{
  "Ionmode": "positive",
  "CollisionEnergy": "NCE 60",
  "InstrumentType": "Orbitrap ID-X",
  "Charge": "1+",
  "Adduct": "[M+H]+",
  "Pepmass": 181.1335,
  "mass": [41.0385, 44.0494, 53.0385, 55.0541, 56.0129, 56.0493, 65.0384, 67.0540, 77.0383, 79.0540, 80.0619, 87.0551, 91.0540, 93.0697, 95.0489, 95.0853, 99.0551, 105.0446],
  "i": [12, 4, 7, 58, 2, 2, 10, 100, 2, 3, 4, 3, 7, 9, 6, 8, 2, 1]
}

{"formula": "C10H16N2O", "smiles": "C1COC(NC(C2CC2)C2CC2)=N1", "name": "Rilmenidine"}
